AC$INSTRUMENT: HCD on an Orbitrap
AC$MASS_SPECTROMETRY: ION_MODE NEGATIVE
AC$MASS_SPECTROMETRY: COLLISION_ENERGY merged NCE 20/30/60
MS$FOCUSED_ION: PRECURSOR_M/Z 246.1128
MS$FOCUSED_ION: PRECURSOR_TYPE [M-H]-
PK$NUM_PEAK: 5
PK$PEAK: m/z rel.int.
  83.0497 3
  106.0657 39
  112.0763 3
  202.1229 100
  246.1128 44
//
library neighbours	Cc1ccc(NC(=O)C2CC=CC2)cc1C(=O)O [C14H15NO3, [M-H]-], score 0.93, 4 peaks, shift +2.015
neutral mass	247.1208
formula	C14H17NO3
fragments	202.1229 C13H16NO-, 106.0657 C7H8N-, 83.0497 C5H7O-
groups	carboxylic acid, amide, benzene ring
smiles	Cc1cc(NC(=O)C2CCCC2)ccc1C(=O)O
